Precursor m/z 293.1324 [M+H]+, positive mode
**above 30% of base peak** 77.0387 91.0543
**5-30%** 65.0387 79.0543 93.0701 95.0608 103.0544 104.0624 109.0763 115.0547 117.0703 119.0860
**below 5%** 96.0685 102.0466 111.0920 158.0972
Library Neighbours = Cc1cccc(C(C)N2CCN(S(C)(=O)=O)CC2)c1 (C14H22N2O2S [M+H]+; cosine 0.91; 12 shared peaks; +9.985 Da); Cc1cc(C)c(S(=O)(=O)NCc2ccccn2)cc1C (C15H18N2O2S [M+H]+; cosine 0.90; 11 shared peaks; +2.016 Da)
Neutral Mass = 292.1245
Formula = C15H20N2O2S
Fragments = 119.0860 C9H11+, 104.0624 C8H8+, 77.0387 C6H5+
Diagnostic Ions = 77.0387 = phenyl
Smiles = CCc1nc(C)cn1S(=O)(=O)c1ccc(C)c(C)c1C
Name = 2-ethyl-4-methyl-1-(2,3,4-trimethylbenzenesulfonyl)-1H-imidazole
Instrument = Bruker timsTOF Pro 2
Collision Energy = 60 eV
Ccs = 165.6
